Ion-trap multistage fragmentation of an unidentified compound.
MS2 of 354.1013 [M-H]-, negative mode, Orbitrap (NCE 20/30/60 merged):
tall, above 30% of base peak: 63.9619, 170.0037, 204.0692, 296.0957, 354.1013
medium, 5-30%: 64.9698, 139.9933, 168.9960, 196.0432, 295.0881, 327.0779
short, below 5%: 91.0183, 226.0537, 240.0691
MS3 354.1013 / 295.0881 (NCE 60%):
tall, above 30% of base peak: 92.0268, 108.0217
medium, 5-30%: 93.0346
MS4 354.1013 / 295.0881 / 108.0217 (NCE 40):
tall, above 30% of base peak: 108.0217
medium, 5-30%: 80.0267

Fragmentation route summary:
C16H20NO6S-, minus C2H3O2 gives C14H17NO4S-, minus C8H13NO2S gives C6H4O2-
Q: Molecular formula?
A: C16H21NO6S
Q: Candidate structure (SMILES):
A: COc1cc(C(=O)O)ccc1S(=O)(=O)N(CC1CCOC1)C1CC1
